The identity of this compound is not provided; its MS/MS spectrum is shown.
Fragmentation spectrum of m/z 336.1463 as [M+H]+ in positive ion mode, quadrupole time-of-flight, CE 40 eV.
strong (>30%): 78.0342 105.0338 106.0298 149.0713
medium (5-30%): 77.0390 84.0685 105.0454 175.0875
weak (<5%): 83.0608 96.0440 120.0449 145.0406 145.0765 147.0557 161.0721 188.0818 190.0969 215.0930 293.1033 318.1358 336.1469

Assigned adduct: [M+H]+. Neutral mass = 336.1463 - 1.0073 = 335.1390 Da.
Only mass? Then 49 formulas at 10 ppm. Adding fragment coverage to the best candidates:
C13H20F3N5S -0.4 ppm, 100%
C15H18FN5O3 -1.0 ppm, 100%
C18H17N5O2 +2.4 ppm, 100%
C13H18ClN9 +4.9 ppm, 100%
No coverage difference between C18H17N5O2 and C13H18ClN9 was observed; formula = C18H17N5O2 (+2.4 ppm, RDBE 13).
Assigned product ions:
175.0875 C10H11N2O+, loss of C8H7N3O
149.0713 C8H9N2O+, loss of C10H9N3O
106.0298 C6H4NO+, loss of C12H14N4O
105.0454 C6H5N2+, loss of C12H13N3O2
84.0685 C4H8N2+, loss of C14H10N3O2
78.0342 C5H4N+, loss of C13H14N4O2
77.0390 C6H5+, loss of C12H13N5O2; phenyl
Annotated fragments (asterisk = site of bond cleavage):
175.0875 *CCN(CC*)C(=O)c1ccccn1
106.0298 *C(=O)c1ccccn1
84.0685 *N1CCN(*)CC1
78.0342 *c1ccccn1
On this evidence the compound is 1-(5-phenyl-1,2,4-oxadiazol-3-yl)-4-(pyridine-2-carbonyl)piperazine (C18H17N5O2), SMILES O=C(c1ccccn1)N1CCN(c2noc(-c3ccccc3)n2)CC1.
